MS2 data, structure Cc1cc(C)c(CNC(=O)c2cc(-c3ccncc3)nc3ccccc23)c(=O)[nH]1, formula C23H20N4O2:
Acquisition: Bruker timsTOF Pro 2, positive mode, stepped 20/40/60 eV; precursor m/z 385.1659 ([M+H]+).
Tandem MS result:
385.1671 ... 100 C23H21N4O2+
250.0981 ... 88 C15H12N3O+
136.0762 ... 41 C8H10NO+
206.0843 ... 13 C14H10N2+
205.0764 ... 12 C14H9N2+
207.0909 ... 8 C14H11N2+
232.0876 ... 8 C15H10N3+
108.0813 ... 6 C7H10N+
222.1029 ... 4 C14H12N3+
Ion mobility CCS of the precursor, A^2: 200.2
